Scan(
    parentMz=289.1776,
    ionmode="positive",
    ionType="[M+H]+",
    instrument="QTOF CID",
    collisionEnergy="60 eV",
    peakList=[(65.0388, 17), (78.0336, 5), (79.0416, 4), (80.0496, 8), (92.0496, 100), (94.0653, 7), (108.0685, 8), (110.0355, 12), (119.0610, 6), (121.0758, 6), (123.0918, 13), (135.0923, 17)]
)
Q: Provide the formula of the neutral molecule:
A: C14H20N6O
Q: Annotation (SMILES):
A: CCn1cc(NC(=O)NCc2cccnc2N(C)C)cn1
